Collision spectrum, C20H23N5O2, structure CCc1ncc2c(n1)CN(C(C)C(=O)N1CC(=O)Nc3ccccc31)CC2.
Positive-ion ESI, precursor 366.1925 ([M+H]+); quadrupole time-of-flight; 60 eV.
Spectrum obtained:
80.0503 6
118.0662 7
135.0921 39
147.0922 29
148.0873 25
162.1025 58
163.1108 39
190.1342 100
